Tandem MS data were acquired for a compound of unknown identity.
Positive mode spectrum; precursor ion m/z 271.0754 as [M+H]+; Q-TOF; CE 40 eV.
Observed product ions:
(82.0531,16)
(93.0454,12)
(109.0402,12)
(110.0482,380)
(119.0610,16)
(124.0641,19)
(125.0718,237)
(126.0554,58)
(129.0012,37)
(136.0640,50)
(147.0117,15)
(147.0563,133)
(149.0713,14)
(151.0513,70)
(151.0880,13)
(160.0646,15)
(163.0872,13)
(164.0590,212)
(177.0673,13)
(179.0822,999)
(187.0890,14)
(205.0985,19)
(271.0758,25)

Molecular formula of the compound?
C11H14N2O4S
What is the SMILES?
COc1ccc(NC(=O)C2CCS(=O)(=O)C2)cn1
Identity:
N-(6-methoxypyridin-3-yl)-1,1-dioxo-1lambda6-thiolane-3-carboxamide
